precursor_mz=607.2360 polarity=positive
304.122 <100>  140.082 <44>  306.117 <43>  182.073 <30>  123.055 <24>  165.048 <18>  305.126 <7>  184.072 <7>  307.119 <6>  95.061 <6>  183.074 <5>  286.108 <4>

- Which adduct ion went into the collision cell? [2M+H]+
- MolecularFormula: C16H18ClN3O
- Note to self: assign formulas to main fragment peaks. 304.122 C16H19ClN3O+; 182.073 C10H13ClN+; 165.048 C10H10Cl+; 140.082 C6H10N3O+; 123.055 C6H7N2O+
- Equivalents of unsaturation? 9
- Tentative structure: Cc1cc(CC(=O)NCC2(c3ccccc3Cl)CC2)n[nH]1
- Which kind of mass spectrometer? Bruker timsTOF Pro 2
- Energy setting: 40 eV
- Collision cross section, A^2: 236.0
